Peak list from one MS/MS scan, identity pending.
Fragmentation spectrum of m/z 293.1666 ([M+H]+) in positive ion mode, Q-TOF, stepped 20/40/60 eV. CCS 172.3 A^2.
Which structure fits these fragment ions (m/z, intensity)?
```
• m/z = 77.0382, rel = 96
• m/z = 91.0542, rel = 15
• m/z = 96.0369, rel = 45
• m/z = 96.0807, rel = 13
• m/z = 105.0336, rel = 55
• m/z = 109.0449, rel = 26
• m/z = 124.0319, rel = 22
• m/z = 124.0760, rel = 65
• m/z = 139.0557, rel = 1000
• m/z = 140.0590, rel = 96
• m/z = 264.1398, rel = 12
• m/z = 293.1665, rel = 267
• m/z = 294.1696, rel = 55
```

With [M+H]+ as the ion type, we get M = 293.1666 - 1.0073 = 292.1593.
Searched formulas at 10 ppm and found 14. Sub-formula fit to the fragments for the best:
C9H21FN8S -0.2 ppm, 88%
C16H21FN2O2 +2.1 ppm, 96%
C11H22ClFN6 +5.0 ppm, 87%
Fragment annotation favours C16H21FN2O2, with a +2.1 ppm error and RDBE of 7.
Assign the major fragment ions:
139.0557 C8H8FO+, loss of C8H14N2O
124.0760 C7H10NO+, loss of C9H12FNO
105.0336 C7H5O+, loss of C9H17FN2O
96.0369 C6H5F+, loss of C10H17N2O2
77.0382 C6H5+, loss of C10H17FN2O2; phenyl
Matched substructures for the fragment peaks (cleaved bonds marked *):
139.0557 *Cc1ccc(OC)c(F)c1
124.0760 *C(=O)C1CC2CNCC21
105.0336 *c1ccc(OC)c(*)c1
96.0369 *c1ccc(*)c(F)c1
Solution: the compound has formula C16H21FN2O2 and SMILES COc1ccc(CN(C)C(=O)C2CC3CNCC32)cc1F.
